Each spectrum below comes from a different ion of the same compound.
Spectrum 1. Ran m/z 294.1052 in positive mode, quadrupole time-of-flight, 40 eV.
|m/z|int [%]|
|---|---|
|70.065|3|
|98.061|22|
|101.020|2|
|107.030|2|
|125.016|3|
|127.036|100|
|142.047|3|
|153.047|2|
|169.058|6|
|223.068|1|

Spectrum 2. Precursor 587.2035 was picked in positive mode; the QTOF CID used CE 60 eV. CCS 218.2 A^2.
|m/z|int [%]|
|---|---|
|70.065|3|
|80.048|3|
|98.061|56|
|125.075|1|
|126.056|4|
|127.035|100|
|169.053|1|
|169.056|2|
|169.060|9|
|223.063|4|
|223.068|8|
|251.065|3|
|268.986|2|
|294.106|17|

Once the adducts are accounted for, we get 293.0979 from 294.1052 as [M+H]+; 293.0981 from 587.2035 as [2M+H]+.
Formula	C14H13F2N3O2
Fragments	from the [M+H]+ precursor, 169.058 C8H7F2N2+; 127.036 C7H5F2+; 98.061 C5H8NO+; 70.065 C4H8N+
Name	4-{3-[(2,4-difluorophenyl)methyl]-1,2,4-oxadiazol-5-yl}-1-methylpyrrolidin-2-one
Smiles	CN1CC(c2nc(Cc3ccc(F)cc3F)no2)CC1=O
